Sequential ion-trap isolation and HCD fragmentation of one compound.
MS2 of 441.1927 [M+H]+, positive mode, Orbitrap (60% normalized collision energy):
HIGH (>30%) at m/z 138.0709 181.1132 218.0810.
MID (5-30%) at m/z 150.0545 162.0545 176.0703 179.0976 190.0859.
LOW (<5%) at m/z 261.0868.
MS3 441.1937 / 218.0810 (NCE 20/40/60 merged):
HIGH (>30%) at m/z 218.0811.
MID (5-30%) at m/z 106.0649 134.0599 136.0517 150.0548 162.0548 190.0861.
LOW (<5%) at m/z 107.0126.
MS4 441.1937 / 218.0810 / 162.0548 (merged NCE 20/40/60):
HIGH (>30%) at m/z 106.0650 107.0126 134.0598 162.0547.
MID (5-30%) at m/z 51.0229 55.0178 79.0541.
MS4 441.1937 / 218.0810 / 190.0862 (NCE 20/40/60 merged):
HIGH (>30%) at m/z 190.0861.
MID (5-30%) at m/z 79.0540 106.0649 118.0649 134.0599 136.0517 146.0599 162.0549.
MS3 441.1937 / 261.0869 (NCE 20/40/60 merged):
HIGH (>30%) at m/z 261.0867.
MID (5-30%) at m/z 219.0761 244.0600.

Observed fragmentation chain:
C23H26FN4O4+, minus C11H14FN3O gives C12H12NO3+, minus C3H4O gives C9H8NO2+
C23H26FN4O4+, minus C11H14FN3O gives C12H12NO3+, minus CO gives C11H12NO2+
C23H26FN4O4+, minus C10H13FN2 gives C13H13N2O4+
FORMULA	C23H25FN4O4
SMILES	O=C(NC1CC(=O)N(c2ccc3c(c2)OCCO3)C1)N1CCN(c2ccc(F)cc2)CC1
